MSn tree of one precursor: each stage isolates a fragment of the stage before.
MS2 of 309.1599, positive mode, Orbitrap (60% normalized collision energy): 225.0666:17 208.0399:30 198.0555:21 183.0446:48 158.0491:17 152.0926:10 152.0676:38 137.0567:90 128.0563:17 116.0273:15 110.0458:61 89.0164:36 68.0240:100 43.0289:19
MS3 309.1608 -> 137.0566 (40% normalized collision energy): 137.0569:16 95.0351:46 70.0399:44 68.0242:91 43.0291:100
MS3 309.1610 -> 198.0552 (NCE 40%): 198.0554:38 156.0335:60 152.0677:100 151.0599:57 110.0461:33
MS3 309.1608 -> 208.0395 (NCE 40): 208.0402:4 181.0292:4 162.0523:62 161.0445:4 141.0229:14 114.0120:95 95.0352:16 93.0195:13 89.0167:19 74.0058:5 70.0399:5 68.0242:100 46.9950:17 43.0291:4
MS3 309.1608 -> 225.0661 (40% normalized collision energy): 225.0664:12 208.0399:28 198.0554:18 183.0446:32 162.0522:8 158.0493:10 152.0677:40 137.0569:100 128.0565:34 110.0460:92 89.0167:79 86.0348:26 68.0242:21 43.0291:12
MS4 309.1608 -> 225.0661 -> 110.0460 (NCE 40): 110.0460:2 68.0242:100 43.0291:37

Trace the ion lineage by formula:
C12H21N8S+ -(C6H15N)-> C6H6N7S+
C12H21N8S+ -(C6H12)-> C6H9N8S+
Anyone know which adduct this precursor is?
[M+H]+
Neutral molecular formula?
C12H20N8S
So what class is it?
Triazines / Aminotriazines
Q: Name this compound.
6-[3-(METHYLSULFANYL)-1H-1,2,4-TRIAZOL-1-YL]-N2,N4-BIS(PROPAN-2-YL)-1,3,5-TRIAZINE-2,4-DIAMINE
Proposed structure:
CSc1ncn(-c2nc(NC(C)C)nc(NC(C)C)n2)n1
